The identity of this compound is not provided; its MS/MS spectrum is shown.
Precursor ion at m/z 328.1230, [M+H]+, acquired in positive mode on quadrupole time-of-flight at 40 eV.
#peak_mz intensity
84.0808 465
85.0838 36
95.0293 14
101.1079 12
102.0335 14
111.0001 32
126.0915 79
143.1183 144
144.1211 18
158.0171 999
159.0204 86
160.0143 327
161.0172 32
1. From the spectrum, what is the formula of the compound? C15H19ClFN3O2
2. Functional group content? amide, aniline nitrogen, benzene ring, piperidine, aryl fluoride, aryl chloride
3. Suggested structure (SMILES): CC(=O)NC1CCCN(C(=O)CNc2c(F)cccc2Cl)C1
